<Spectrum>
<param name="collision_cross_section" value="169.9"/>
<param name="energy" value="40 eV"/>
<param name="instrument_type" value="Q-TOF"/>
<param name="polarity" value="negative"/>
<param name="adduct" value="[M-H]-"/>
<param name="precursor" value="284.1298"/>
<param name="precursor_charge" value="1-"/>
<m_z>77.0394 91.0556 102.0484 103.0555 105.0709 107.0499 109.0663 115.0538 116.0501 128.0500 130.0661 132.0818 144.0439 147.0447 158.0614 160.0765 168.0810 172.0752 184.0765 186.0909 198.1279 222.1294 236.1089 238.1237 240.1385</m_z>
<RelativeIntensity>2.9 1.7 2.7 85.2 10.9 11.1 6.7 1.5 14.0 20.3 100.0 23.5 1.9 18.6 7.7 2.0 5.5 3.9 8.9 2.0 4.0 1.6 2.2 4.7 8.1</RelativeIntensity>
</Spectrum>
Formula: C17H19NO3
Smiles: O=C(O)c1cccc2c1CN(C(=O)C1CC=CCC1)CC2
